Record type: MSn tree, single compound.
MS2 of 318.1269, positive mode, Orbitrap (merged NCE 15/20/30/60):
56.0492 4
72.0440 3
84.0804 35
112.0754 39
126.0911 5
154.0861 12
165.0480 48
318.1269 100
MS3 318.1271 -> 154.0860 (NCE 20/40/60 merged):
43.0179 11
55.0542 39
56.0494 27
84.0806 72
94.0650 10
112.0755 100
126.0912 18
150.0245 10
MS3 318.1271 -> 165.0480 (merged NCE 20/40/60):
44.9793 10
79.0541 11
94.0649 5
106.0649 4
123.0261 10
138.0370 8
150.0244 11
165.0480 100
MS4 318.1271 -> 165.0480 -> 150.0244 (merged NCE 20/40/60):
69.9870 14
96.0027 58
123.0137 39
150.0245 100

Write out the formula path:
C16H20N3O2S+ -(C8H8N2S)-> C8H12NO2+
C16H20N3O2S+ -(C8H11NO2)-> C8H9N2S+ -(CH3)-> C7H6N2S+
1. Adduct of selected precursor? [M+H]+
2. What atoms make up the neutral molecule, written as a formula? C16H19N3O2S
3. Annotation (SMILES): CC(=O)N1CCC(C(=O)Nc2nc3c(C)cccc3s2)CC1
